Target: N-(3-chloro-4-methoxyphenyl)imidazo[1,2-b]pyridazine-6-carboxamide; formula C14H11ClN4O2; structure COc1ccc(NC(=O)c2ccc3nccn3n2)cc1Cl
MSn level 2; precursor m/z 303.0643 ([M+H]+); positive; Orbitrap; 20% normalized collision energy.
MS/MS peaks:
+++ [above 30% of base peak]	303.0643 [C14H12ClN4O2+]
++ [5-30%]	120.0554 [C6H6N3+]	156.0210 [C7H7ClNO+]
